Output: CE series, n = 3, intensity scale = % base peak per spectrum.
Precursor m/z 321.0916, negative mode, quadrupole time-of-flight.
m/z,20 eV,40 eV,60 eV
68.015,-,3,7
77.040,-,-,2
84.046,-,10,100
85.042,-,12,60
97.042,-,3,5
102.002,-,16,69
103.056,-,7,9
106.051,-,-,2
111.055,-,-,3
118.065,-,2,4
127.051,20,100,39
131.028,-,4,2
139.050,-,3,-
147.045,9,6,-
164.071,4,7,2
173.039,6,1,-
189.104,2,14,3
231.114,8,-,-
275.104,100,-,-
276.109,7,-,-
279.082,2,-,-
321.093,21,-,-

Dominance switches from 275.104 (C14H15N2O4-) to 84.046 (C4H6NO-) across the collision energy range.
Question: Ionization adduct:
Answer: [M-H]-
Question: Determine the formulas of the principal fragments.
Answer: 275.104 C14H15N2O4-; 189.104 C11H13N2O-; 127.051 C5H7N2O2-; 102.002 C3H4NOS-; 85.042 C3H5N2O-; 84.046 C4H6NO-
Question: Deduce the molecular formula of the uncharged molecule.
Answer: C15H18N2O4S
Question: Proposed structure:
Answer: CC(=O)N1CSCC1C(=O)NC(CC(=O)O)c1ccccc1
Question: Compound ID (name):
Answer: 3-[(3-acetyl-1,3-thiazolidin-4-yl)formamido]-3-phenylpropanoic acid
